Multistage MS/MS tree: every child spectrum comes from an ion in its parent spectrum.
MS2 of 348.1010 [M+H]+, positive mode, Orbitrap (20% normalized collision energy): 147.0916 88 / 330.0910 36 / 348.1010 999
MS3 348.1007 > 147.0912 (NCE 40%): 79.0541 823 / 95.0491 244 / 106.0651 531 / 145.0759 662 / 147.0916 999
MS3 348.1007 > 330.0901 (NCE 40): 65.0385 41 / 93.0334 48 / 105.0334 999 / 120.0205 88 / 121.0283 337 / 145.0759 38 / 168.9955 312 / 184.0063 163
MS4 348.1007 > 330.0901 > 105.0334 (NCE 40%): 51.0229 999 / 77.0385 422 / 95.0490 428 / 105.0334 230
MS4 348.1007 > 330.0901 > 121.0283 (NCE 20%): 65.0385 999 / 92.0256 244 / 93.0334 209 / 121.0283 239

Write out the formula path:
C16H18N3O4S+ -(C7H7NO4S)-> C9H11N2+
C16H18N3O4S+ -(H2O)-> C16H16N3O3S+ -(C9H11N3O2S)-> C7H5O+
C16H18N3O4S+ -(H2O)-> C16H16N3O3S+ -(C9H11N3OS)-> C7H5O2+
1. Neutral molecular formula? C16H17N3O4S
2. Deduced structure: Cc1ncc2c(n1)CCC(NS(=O)(=O)c1cccc(C(=O)O)c1)C2
